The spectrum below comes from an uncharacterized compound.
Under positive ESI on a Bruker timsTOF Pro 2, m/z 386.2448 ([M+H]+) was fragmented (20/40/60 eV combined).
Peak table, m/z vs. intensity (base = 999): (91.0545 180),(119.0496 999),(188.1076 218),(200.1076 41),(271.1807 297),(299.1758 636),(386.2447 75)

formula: C22H31N3O3
smiles: O=C(C1CCCCN1C(=O)c1cccc(CN2CCCC2)c1)N1CCOCC1
